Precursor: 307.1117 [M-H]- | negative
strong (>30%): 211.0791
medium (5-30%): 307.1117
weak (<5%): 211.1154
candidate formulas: C14H22ClFO4 (-0.3 ppm), C15H20N2O3S (-1.6 ppm), C15H17F5O (-3.2 ppm), C15H18ClFN4 (-4.6 ppm); 21 CHNOPSFCl formulas within 5 ppm
formula: C15H20N2O3S
name: 5-tert-butyl-2-methyl-N-(5-methyl-1,2-oxazol-4-yl)benzene-1-sulfonamide
smiles: Cc1ccc(C(C)(C)C)cc1S(=O)(=O)Nc1cnoc1C
instrument: Orbitrap ID-X
collision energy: NCE 15
